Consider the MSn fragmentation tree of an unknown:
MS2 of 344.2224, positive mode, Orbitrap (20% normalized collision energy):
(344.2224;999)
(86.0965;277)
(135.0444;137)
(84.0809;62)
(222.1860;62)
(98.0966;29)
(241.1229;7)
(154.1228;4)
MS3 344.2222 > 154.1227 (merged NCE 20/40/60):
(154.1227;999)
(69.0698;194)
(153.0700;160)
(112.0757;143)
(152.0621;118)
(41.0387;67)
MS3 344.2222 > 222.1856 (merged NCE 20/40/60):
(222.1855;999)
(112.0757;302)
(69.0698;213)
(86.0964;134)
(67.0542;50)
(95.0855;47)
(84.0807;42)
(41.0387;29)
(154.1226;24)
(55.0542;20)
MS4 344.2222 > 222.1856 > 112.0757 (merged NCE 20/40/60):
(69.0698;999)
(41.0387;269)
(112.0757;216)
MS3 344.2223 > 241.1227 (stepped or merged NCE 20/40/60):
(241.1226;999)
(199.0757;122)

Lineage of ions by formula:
C21H30NO3+ -(C12H14O2)-> C9H16NO+
C21H30NO3+ -(C7H6O2)-> C14H24NO+ -(C8H14)-> C6H10NO+
C21H30NO3+ -(C5H13NO)-> C16H17O2+
{"adduct": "[M+H]+", "formula": "C21H29NO3", "np_class": "Alkaloids > Lysine alkaloids > Piperidine alkaloids", "smiles": "c1(C=CCCCCCCC(=O)N2CCCCC2)ccc2c(c1)OCO2", "name": "Piperoleine B"}
